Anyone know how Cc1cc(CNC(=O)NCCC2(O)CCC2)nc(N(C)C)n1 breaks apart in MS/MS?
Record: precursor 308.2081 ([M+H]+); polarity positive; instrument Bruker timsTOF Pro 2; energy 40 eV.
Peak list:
# major, over 30%
150.1032 193.1090
# moderate, 5 to 30%
167.1301
# minor, up to 5%
107.0608 109.0768 123.0925 138.1031
